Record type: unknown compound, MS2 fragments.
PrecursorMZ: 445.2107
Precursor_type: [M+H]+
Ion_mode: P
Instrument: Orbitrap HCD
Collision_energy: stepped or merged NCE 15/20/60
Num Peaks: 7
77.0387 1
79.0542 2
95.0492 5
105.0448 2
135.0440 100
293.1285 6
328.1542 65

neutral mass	444.2049
precursor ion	C27H29N2O4+
fragments	328.1542 C19H22NO4+; 293.1285 C18H17N2O2+; 135.0440 C8H7O2+; 95.0492 C6H7O+
diagnostic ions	135.0440 = methylenedioxybenzyl or methoxybenzoyl
formula	C27H28N2O4
rdbe	15
groups	amide, methoxy, benzene ring, indole
smiles	CCOc1ccc(C(CNC(=O)c2ccccc2OC)c2c[nH]c3ccccc23)cc1OC
